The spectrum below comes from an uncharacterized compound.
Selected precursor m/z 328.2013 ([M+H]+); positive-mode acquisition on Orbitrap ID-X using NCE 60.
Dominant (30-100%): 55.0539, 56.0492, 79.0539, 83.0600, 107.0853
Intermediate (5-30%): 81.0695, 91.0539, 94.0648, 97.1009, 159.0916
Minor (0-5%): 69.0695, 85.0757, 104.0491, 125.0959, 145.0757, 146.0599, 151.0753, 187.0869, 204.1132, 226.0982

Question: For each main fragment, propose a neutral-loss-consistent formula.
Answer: 107.0853 C8H11+; 83.0600 C4H7N2+; 79.0539 C6H7+; 56.0492 C3H6N+; 55.0539 C4H7+
Question: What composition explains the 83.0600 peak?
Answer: C4H7N2+
Question: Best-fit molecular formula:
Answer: C19H25N3O2
Question: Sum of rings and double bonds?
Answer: 9
Question: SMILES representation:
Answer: Cc1c(NC(=O)CCC2CCCC2)c(=O)n(-c2ccccc2)n1C
